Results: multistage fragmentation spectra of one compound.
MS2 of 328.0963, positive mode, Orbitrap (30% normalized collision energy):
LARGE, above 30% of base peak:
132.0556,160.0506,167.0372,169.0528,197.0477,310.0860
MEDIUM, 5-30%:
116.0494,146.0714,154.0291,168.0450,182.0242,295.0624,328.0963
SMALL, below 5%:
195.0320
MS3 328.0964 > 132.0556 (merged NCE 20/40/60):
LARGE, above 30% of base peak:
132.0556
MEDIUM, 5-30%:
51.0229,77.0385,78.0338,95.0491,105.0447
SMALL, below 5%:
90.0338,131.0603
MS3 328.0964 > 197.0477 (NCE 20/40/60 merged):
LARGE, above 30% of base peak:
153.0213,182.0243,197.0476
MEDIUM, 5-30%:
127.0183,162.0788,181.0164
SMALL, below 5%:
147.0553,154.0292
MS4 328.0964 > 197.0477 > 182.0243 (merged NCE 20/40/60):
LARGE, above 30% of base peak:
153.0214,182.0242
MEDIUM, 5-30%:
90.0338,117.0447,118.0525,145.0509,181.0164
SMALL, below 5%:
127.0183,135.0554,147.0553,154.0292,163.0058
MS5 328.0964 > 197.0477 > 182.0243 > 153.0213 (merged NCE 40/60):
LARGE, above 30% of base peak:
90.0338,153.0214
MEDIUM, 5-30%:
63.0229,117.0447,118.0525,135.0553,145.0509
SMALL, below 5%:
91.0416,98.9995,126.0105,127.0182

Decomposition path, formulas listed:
C16H15ClN5O+ -(C9H9ClN2O)-> C7H6N3+
C16H15ClN5O+ -(C7H5N3)-> C9H10ClN2O+ -(CH3)-> C8H7ClN2O+ -(CHO)-> C7H6ClN2+
{"adduct": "[M+H]+", "formula": "C16H14ClN5O", "smiles": "CN(C)c1c(Cl)cccc1NC(=O)c1nnc2ccccc2n1"}
